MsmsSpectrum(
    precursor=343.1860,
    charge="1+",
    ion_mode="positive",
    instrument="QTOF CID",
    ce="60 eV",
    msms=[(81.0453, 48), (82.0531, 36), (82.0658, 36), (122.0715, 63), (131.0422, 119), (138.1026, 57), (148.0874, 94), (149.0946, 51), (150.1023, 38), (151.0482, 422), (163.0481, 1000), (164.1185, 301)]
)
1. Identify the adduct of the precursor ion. [M+H]+
2. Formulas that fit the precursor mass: C11H27ClN6O4 (+1.4 ppm), C15H32FO3PS (-1.9 ppm), C15H21F3N6 (+2.2 ppm), C14H26ClF3N4 (-3.2 ppm); 43 CHNOPSFCl formulas within 10 ppm
3. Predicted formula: C15H21F3N6
4. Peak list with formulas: 164.1185 C9H14N3+, 163.0481 C6H6F3N2+, 151.0482 C5H6F3N2+, 148.0874 C8H10N3+, 138.1026 C7H12N3+, 131.0422 C5H5F2N2+, 122.0715 C6H8N3+, 81.0453 C4H5N2+
5. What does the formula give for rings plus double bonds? 7
6. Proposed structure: CC(C)c1nc2n(n1)CC(NCc1nccn1CC(F)(F)F)CC2
